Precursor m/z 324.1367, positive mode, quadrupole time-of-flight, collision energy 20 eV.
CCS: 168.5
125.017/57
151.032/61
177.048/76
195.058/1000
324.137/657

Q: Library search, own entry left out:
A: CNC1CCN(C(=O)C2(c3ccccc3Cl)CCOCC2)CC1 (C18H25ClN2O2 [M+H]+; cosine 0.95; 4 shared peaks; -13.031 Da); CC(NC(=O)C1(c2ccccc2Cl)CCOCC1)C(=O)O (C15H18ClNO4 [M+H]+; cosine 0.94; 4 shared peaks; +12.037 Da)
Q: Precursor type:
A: [M+H]+
Q: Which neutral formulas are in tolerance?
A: C17H22ClNO3 (+1.9 ppm), C9H20F3N3O6 (-3.1 ppm), C7H20ClF2N7O3 (+3.1 ppm), C11H23ClN5O2P (+5.1 ppm), C14H26ClNO3S (-8.6 ppm); 42 CHNOPSFCl formulas within 10 ppm
Q: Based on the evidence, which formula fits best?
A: C17H22ClNO3
Q: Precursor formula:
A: C17H23ClNO3+
Q: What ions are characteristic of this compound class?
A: 125.017 = chlorobenzyl
Q: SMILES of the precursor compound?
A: CCOC1CN(C(=O)C2(c3ccccc3Cl)CCOCC2)C1
